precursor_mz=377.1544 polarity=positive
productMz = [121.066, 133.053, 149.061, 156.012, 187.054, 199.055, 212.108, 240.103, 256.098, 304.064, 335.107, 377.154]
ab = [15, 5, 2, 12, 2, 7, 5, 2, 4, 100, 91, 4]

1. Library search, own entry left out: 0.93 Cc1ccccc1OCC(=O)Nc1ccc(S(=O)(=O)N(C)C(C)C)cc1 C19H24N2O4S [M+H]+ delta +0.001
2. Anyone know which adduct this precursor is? [M+H]+
3. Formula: C19H24N2O4S
4. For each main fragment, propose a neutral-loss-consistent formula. 335.107 C16H19N2O4S+; 304.064 C15H14NO4S+; 212.108 C14H14NO+; 156.012 C6H6NO2S+; 133.053 C8H7NO+; 121.066 C8H9O+
5. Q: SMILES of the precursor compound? Cc1cccc(OCC(=O)Nc2ccc(S(=O)(=O)N(C)C(C)C)cc2)c1
6. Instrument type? Bruker timsTOF Pro 2
7. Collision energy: 20 eV
8. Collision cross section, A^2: 199.6
